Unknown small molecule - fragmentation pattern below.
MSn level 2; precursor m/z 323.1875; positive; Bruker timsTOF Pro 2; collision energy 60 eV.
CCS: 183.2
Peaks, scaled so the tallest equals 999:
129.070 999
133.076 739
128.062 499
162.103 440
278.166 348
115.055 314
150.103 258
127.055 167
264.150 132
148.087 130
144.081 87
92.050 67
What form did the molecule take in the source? [M+H]+. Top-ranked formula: C19H22N4O. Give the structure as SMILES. Cc1cc(N2CCc3c(CC(N)=O)cccc3C2)nc(C2CC2)n1. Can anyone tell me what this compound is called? 2-[2-(2-cyclopropyl-6-methylpyrimidin-4-yl)-1,2,3,4-tetrahydroisoquinolin-5-yl]acetamide.
